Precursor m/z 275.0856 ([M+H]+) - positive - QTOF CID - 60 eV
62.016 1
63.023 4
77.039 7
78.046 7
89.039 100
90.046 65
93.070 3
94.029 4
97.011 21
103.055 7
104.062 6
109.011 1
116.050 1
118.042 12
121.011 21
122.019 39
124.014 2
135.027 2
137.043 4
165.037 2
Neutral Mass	274.0776
Candidate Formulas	C14H14N2O2S (+2.6 ppm), C19H11FO (-3.9 ppm), C11H18ClF3S (+4.9 ppm), C16H12F2O2 (-8.1 ppm), C16H15ClO2 (+8.3 ppm); 40 CHNOPSFCl formulas within 10 ppm
Formula	C14H14N2O2S
Groups	amide, thioether, benzene ring, pyridine
Smiles	c1(C(=O)Nc2ncccc2O)cccc(CSC)c1
